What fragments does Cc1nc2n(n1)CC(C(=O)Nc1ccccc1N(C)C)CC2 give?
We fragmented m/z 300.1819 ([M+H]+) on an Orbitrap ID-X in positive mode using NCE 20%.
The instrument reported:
strong (>30%): 300.1815
medium (5-30%): 164.0817 149.1072 137.1072
weak (<5%): 282.1712
